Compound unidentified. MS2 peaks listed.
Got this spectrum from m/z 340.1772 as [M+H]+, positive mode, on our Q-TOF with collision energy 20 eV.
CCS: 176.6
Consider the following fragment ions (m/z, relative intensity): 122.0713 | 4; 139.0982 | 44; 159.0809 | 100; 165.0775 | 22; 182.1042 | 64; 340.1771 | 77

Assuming [M+H]+, what neutral mass results? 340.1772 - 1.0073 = 339.1699 Da.
My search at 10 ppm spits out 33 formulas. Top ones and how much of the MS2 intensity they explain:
C18H21N5O2 +1.2 ppm, 100%
C13H22ClN9 +3.7 ppm, 100%
C17H25NO6 +5.1 ppm, 100%
The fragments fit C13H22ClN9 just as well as C18H21N5O2, but the true formula is C18H21N5O2 (+1.2 ppm, RDBE 11).
Fragments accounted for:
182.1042 C7H12N5O+, loss of C11H10O
165.0775 C7H9N4O+, loss of C11H13NO
159.0809 C11H11O+, loss of C7H11N5O
139.0982 C6H11N4+, loss of C12H11NO2
122.0713 C6H8N3+, loss of C12H14N2O2
Substructure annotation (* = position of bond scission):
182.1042 *NC(=O)NCc1nnc2n1CCC2
165.0775 *C(=O)NCc1nnc2n1CCC2
159.0809 *C(C)c1oc2ccccc2c1C
139.0982 *NCc1nnc2n1CCC2
With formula C18H21N5O2, the structure that explains the spectrum is Cc1c(C(C)NC(=O)NCc2nnc3n2CCC3)oc2ccccc12.
